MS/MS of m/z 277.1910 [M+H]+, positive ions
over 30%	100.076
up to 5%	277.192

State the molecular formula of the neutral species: C16H24N2O2. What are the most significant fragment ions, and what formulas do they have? 100.076 C5H10NO+. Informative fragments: 100.076 = methylene-morpholinium. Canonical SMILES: CCc1c(C)[nH]c2c1C(=O)C(CN1CCOCC1)CC2. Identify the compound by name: Molindone. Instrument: Orbitrap ID-X. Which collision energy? NCE 30%.
